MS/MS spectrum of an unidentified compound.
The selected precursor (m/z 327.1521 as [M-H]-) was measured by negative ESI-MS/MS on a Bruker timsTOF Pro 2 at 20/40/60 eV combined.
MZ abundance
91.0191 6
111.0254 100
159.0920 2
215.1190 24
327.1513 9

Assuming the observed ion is [M-H]-, M is 327.1521 + 1.0073 = 328.1594 Da.
Elemental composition C19H21FN2O2 (+2.0 ppm, RDBE 10), picked from 42 formulas within 10 ppm.
Product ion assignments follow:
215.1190 C13H15N2O-, loss of C6H5FO
111.0254 C6H4FO-, loss of C13H16N2O
91.0191 C6H3O-, loss of C13H17FN2O
Here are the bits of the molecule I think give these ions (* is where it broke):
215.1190 *CC(O)CNCCc1c[nH]c2ccccc12
111.0254 *Oc1ccc(F)cc1
91.0191 *Oc1ccc(*)cc1
Result: 1-(4-fluorophenoxy)-3-{[2-(1H-indol-3-yl)ethyl]amino}propan-2-ol | C19H21FN2O2 | OC(CNCCc1c[nH]c2ccccc12)COc1ccc(F)cc1
